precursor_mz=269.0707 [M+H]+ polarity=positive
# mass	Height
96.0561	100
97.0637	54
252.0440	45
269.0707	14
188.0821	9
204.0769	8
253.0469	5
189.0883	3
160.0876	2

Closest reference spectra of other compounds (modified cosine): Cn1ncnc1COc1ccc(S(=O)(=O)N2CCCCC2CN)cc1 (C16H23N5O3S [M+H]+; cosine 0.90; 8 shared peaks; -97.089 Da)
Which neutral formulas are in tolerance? C10H12N4O3S (+1.5 ppm), C10H10ClFN6 (-2.0 ppm), C9H14ClFN2O4 (+3.0 ppm); 34 CHNOPSFCl formulas within 10 ppm
Give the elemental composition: C10H12N4O3S
Precursor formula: C10H13N4O3S+
Assign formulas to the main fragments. 252.0440 C10H10N3O3S+; 188.0821 C10H10N3O+; 96.0561 C4H6N3+
Determine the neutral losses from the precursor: H3N (ammonia) to 252.0440
Structure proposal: Cn1ncnc1COc1ccc(S(N)(=O)=O)cc1
Record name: 4-[(1-methyl-1H-1,2,4-triazol-5-yl)methoxy]benzene-1-sulfonamide
Instrument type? Bruker timsTOF Pro 2
Energy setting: 20/40/60 eV combined
CCS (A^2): 167.5
